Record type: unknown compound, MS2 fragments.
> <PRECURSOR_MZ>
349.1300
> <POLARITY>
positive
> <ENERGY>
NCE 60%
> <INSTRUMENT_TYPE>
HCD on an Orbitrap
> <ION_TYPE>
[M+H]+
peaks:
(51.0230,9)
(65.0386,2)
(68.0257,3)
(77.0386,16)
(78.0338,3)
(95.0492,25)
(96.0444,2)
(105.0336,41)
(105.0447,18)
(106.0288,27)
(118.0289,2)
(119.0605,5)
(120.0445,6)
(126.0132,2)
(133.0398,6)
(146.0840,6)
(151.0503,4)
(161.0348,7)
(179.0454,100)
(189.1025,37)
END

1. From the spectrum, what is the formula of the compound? C19H16N4O3
2. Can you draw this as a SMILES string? Cc1nc(-c2cccc(NC(=O)c3cc(-c4ccco4)[nH]n3)c2)oc1C
